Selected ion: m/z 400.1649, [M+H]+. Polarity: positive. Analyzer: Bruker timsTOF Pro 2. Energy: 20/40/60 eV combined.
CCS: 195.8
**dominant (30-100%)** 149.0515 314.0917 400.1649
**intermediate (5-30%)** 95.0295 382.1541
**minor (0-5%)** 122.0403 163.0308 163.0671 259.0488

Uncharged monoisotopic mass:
399.1570
Assign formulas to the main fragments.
314.0917 C14H12F4N3O+; 149.0515 C8H6FN2+; 95.0295 C6H4F+
Anyone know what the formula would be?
C19H21F4N3O2
List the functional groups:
alcohol; tertiary amine; benzene ring; pyrrolidine; trifluoromethyl; aryl fluoride
Give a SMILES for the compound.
OC1(CCN2CCC(c3nc(-c4cccc(F)c4)no3)(C(F)(F)F)C2)CCC1
Identified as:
1-(2-{3-[3-(3-fluorophenyl)-1,2,4-oxadiazol-5-yl]-3-(trifluoromethyl)pyrrolidin-1-yl}ethyl)cyclobutan-1-ol
